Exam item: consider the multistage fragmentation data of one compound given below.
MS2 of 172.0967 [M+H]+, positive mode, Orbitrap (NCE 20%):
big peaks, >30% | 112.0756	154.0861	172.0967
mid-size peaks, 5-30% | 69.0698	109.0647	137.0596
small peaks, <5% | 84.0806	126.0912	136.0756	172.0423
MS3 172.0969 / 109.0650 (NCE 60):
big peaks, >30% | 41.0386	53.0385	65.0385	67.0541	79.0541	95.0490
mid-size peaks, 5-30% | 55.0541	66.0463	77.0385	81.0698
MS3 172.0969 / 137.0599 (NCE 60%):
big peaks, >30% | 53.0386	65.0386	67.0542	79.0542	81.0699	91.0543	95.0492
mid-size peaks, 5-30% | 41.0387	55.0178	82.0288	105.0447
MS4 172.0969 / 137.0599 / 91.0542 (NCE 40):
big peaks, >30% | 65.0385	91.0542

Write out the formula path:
C8H14NO3+, minus CH5NO2 gives C7H9O+
C8H14NO3+, minus H5NO gives C8H9O2+, minus CH2O2 gives C7H7+
Question: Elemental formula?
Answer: C8H13NO3
Question: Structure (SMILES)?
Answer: O=C(O)CC1CCCCC(=O)N1
Question: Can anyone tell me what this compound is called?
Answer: 2-(7-oxoazepan-2-yl)acetic acid
